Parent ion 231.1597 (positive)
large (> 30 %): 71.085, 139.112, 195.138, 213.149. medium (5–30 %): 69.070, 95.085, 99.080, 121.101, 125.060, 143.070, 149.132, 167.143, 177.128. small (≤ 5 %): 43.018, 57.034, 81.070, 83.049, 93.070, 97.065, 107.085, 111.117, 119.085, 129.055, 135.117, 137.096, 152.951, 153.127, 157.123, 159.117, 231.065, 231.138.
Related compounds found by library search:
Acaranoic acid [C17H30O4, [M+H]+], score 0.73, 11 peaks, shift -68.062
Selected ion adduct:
[M+H]+
Proposed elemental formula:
C12H22O4
Which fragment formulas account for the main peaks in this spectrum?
213.149 C12H21O3+; 195.138 C12H19O2+; 139.112 C9H15O+; 121.101 C9H13+; 71.085 C5H11+
Note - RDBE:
2
Class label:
Oxolanes
Write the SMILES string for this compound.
CCC(O)C(C)C1CCC(C(C)C(=O)O)O1
Which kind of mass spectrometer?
Orbitrap ID-X
Collision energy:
NCE 15%
